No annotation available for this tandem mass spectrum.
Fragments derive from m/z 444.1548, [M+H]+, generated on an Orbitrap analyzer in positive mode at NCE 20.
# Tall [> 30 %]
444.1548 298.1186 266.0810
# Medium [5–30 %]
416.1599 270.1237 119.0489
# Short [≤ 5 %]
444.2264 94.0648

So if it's [M+H]+, the molecule itself is 444.1548 - 1.0073 = 443.1475 Da.
Candidates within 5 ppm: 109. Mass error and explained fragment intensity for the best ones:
C15H19F2N9O5 -0.4 ppm, 100%
C20H22ClN7O3 +0.6 ppm, 100%
C25H21N3O5 -1.3 ppm, 100%
Fragment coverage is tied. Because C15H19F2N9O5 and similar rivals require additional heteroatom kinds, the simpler C25H21N3O5 is chosen (-1.3 ppm; RDBE 17).
Fragment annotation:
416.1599 C24H22N3O4+, loss of carbon monoxide (CO)
298.1186 C16H16N3O3+, loss of C9H6O2
270.1237 C15H16N3O2+, loss of C10H6O3
266.0810 C16H12NO3+, loss of C9H10N2O2
119.0489 C8H7O+, loss of C17H15N3O4
Rough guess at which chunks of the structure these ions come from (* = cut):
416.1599 *Nc1cc(NC(=O)c2cccc(NC(=O)C3Cc4ccccc4O3)c2)ccc1OC(*)C
298.1186 *Nc1cccc(C(=O)Nc2ccc3c(c2)NC(=O)C(C)O3)c1
266.0810 *C(=O)c1cccc(NC(=O)C2Cc3ccccc3O2)c1
119.0489 *C1Cc2ccccc2O1
This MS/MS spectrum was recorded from CC1Oc2ccc(NC(=O)c3cccc(NC(=O)C4Cc5ccccc5O4)c3)cc2NC1=O, which has the formula C25H21N3O5.
Stereochemistry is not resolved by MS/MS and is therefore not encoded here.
